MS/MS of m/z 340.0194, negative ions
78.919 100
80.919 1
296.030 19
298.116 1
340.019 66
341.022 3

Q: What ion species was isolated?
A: [M-H]-
Q: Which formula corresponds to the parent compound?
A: C14H16BrNO4
Q: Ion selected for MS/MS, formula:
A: C14H15BrNO4-
Q: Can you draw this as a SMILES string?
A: CC1OCCC1(C)NC(=O)c1cc(Br)cc(C(=O)O)c1
Q: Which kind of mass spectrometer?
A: Bruker timsTOF Pro 2
Q: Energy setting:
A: 20/40/60 eV combined
Q: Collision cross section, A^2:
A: 178.2
